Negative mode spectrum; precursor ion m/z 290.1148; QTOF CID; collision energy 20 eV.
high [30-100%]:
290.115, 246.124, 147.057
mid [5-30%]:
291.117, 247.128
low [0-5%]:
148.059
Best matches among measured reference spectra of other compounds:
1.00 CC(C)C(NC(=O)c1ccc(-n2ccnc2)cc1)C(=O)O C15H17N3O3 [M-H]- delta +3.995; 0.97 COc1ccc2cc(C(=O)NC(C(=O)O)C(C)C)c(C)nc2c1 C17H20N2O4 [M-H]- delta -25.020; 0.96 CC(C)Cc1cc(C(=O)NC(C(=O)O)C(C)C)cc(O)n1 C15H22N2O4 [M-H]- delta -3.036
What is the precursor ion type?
[M-H]-
Neutral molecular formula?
C14H17N3O4
From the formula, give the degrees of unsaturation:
8
Resolved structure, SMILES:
CC(C)C(NC(=O)c1ccc2[nH]c(=O)n(C)c2c1)C(=O)O
